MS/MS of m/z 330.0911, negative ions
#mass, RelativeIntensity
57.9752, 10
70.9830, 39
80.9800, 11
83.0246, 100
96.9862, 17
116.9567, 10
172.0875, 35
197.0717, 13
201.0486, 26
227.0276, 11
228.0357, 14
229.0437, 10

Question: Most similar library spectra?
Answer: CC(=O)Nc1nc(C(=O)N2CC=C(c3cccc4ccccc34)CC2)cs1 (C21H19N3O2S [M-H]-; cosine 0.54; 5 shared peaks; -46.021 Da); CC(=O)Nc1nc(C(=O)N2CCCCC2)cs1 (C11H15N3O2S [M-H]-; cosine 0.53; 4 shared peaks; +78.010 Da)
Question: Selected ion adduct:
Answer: [M-H]-
Question: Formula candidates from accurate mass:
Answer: C11H24Cl2N3O2P (+0.2 ppm), C10H18N7O2PS (+1.0 ppm), C16H17N3O3S (-2.1 ppm); 34 CHNOPSFCl formulas within 5 ppm
Question: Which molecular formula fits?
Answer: C16H17N3O3S
Question: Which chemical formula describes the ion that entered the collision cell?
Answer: C16H16N3O3S-
Question: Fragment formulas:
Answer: 229.0437 C12H9N2OS-; 228.0357 C12H8N2OS-; 227.0276 C12H7N2OS-; 201.0486 C11H9N2S-; 96.9862 C3HN2S-
Question: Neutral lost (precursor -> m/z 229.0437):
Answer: C4H7NO2
Question: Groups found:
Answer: amide, methoxy, benzene ring, thiazole
Question: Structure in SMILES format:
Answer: COc1cccc2c1N(C(=O)c1csc(NC(C)=O)n1)CCC2
Question: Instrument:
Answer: Orbitrap ID-X
Question: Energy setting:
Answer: NCE 60%
